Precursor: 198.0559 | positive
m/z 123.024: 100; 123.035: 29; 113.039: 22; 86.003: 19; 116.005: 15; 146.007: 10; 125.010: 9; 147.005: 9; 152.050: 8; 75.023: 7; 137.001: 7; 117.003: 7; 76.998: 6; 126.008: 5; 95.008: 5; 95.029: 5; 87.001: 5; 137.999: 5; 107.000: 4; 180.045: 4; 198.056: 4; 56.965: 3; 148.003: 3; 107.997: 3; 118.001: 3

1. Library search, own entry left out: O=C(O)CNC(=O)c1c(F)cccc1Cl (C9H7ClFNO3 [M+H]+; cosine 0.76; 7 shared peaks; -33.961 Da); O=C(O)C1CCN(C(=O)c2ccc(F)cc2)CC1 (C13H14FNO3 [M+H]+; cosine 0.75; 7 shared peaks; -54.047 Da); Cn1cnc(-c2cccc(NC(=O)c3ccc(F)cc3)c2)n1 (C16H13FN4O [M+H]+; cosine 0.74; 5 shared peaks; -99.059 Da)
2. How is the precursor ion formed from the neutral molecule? [M+H]+
3. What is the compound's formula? C9H8FNO3
4. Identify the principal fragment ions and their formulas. 180.045 C9H7FNO2+, 152.050 C8H7FNO+, 123.024 C7H4FO+, 95.029 C6H4F+, 75.023 C6H3+
5. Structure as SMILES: O=C(O)CNC(=O)c1ccccc1F
6. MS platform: Orbitrap ID-X
7. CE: merged NCE 15/20/60
